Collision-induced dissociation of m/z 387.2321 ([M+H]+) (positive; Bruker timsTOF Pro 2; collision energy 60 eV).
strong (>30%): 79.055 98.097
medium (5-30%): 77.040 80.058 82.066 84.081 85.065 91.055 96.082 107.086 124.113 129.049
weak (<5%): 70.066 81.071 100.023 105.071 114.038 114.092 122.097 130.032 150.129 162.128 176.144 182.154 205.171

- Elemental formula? C19H34N2O4S
- Proposed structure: COC1CC2CC(NC3CCN(S(=O)(=O)C4CCOCC4)CC3)CC2C1
- Identify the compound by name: N-[(3aR,5S,6aS)-5-methoxy-octahydropentalen-2-yl]-1-(oxane-4-sulfonyl)piperidin-4-amine
